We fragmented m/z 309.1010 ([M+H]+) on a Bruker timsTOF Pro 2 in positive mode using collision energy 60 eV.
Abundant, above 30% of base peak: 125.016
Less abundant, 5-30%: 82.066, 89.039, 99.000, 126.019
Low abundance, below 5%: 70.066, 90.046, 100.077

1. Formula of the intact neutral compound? C15H17ClN2O3
2. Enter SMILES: O=C1COC2CCN(C(=O)Cc3ccccc3Cl)CC2N1
